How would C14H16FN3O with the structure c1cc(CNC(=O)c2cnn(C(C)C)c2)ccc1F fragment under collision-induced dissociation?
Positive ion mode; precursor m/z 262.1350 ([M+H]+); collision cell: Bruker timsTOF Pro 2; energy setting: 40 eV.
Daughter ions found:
83.030 <10>; 95.024 <7> [C4H3N2O+]; 109.045 <100> [C7H6F+]
Ion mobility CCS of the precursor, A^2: 165.3
